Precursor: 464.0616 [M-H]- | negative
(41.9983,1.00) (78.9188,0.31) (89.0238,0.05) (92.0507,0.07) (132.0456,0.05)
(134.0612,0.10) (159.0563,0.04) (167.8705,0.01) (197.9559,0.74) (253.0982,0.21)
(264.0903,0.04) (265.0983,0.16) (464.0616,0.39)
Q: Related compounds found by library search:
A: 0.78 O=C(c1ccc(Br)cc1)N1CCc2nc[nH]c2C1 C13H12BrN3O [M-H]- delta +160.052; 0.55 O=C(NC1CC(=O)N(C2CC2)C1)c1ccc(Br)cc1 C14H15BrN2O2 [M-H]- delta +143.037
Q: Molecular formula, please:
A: C23H20BrN3O3
Q: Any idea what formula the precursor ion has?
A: C23H19BrN3O3-
Q: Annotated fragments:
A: 265.0983 C16H13N2O2-; 253.0982 C15H13N2O2-; 197.9559 C7H5BrNO-; 134.0612 C8H8NO-; 132.0456 C8H6NO-; 92.0507 C6H6N-; 78.9188 Br-; 41.9983 CNO-
Q: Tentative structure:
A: O=C(NCc1ccc(NC(=O)c2cc3c([nH]c2=O)CCC3)cc1)c1ccc(Br)cc1
Q: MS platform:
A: Orbitrap ID-X, MSn scans merged into one pseudo-MS2
Q: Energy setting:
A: stepped or merged NCE 20/40/45/60
